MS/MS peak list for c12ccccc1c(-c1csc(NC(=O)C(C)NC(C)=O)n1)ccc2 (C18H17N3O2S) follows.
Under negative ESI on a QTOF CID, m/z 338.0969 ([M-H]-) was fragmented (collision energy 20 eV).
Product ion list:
225.049 100 "C13H9N2S-"; 262.099 7; 296.087 21 "C16H14N3OS-"; 338.097 81 "C18H16N3O2S-"
CCS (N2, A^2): 187.7
